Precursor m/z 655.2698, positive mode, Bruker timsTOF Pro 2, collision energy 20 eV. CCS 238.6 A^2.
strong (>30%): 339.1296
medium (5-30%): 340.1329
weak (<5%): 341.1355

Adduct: [2M+Na]+
Formula: C15H19F3N2O2
